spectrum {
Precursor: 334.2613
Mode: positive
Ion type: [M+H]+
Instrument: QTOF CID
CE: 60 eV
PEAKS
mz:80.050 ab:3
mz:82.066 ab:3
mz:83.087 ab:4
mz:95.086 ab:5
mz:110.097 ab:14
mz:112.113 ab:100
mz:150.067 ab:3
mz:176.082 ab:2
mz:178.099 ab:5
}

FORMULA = C18H31N5O
SMILES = CC1CC(CN2CCC(c3nc(C(=O)N(C)C)c[nH]3)CC2)CCN1
